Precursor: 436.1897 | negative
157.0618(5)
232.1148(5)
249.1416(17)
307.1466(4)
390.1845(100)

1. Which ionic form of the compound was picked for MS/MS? [M+HCOO]-
2. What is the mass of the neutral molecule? 391.1907
3. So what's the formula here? C20H26FN3O4
4. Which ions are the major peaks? 390.1845 C20H25FN3O4-; 307.1466 C16H20FN2O3-; 249.1416 C14H18FN2O-; 232.1148 C14H15FNO-; 157.0618 C6H9N2O3-
5. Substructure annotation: amide; lactam; benzene ring; piperidine; morpholine; aryl fluoride
6. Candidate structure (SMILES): Cc1ccc(CNC(=O)C2CCN(C(=O)CN3CCOCC3=O)CC2)cc1F
7. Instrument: Bruker timsTOF Pro 2
8. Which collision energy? 20/40/60 eV combined
9. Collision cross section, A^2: 205.6
